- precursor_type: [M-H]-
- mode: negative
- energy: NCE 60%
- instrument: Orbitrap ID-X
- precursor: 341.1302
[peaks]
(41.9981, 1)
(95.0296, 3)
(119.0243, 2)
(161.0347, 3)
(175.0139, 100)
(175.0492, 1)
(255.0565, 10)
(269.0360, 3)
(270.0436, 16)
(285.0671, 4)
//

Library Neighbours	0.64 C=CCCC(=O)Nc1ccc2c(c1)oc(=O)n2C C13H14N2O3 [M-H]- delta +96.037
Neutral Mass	342.1380
Candidate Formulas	C15H18N8S (-0.1 ppm), C19H19FN2O3 (-1.4 ppm), C13H20FN6O2P (+1.6 ppm), C15H28Cl2O4 (+3.0 ppm), C14H22N4O4S (+3.8 ppm); 36 CHNOPSFCl formulas within 5 ppm
Formula	C19H19FN2O3
Fragments	161.0347 C8H5N2O2-, 95.0296 C6H4F-
Smiles	CN1C(=O)C(C)(C)COc2cc(NC(=O)c3cccc(F)c3)ccc21
